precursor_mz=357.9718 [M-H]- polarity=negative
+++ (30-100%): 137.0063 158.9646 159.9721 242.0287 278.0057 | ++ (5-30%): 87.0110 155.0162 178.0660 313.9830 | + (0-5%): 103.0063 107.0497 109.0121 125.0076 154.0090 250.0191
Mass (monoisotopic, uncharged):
358.9786
Candidate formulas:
C14H11Cl2NO4S (+1.4 ppm), C12H7ClF5NO2S (-4.3 ppm), C7H13ClF2NO7PS (-4.5 ppm), C13H8ClFNO6P (+8.1 ppm); 116 CHNOPSFCl formulas within 10 ppm
Molecular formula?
C14H11Cl2NO4S
What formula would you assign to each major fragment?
313.9830 C13H10Cl2NO2S-; 278.0057 C13H9ClNO2S-; 242.0287 C13H8NO2S-; 159.9721 C6H4Cl2N-; 158.9646 C6H3Cl2N-; 155.0162 C7H7O2S-; 137.0063 C7H5OS-
Losses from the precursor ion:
CO2 (carbon dioxide) to 313.9830
Contained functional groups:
carboxylic acid, aniline nitrogen, sulfonamide, benzene ring, aryl chloride
Molecular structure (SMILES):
Cc1ccccc1S(=O)(=O)Nc1cc(Cl)c(Cl)c(C(=O)O)c1
Instrument:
Bruker timsTOF Pro 2
Energy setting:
40 eV
Collision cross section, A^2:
173.1
